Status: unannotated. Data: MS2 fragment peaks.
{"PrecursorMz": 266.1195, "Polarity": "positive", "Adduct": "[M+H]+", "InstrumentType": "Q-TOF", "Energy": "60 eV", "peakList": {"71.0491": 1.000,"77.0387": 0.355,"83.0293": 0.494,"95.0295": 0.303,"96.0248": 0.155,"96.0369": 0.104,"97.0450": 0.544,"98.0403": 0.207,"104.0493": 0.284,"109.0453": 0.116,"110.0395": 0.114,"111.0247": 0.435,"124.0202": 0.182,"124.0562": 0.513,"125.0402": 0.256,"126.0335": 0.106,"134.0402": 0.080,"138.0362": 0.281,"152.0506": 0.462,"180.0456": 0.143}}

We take [M+H]+, so the intact neutral weighs 266.1195 - 1.0073 = 265.1122 Da.
17 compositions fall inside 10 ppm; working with C14H16FNO3 (+3.0 ppm; RDBE 7).
Fragment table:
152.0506 C8H7FNO+, loss of C6H10O2
124.0562 C7H7FN+, loss of C7H10O3
97.0450 C6H6F+, loss of C8H11NO3
83.0293 C5H4F+, loss of C9H13NO3
71.0491 C4H7O+, loss of C10H10FNO2
Putative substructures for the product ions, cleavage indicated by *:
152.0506 *N1CCOc2ccc(F)cc21
97.0450 *c1ccc(F)cc1*
71.0491 *C1CCCO1
The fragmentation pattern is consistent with O=C(CC1CCCO1)N1CCOc2ccc(F)cc21, formula C14H16FNO3.
